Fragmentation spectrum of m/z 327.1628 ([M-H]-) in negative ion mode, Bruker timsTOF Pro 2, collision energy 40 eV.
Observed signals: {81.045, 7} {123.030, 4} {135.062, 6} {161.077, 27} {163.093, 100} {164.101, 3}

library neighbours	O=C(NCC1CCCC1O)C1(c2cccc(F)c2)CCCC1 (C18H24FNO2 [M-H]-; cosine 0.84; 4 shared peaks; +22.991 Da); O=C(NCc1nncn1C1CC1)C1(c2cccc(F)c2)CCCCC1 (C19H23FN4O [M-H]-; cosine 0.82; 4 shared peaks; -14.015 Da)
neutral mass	328.1699
formula	C18H21FN4O
fragments	163.093 C11H12F-, 161.077 C11H10F-, 135.062 C9H8F-, 123.030 C4H3N4O-
groups	amide, benzene ring, aryl fluoride
smiles	O=C(NCc1nncn1C1CC1)C1(c2cccc(F)c2)CCCC1
